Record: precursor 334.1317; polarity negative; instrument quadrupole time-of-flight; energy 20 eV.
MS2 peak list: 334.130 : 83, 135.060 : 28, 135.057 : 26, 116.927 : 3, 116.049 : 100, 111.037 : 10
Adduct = [M-H]-
Candidate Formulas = C18H17N5O2 (+2.2 ppm), C8H24ClFN7O2P (-3.5 ppm), C13H25F4NS2 (+7.5 ppm); 49 CHNOPSFCl formulas within 10 ppm
Formula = C18H17N5O2
Fragments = 135.057 C7H7N2O-, 116.049 C8H6N-
Groups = amide; urea; benzene ring; pyrazole
Smiles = NC(=O)Nc1ccc(CNC(=O)c2ccccc2-n2cccn2)cc1
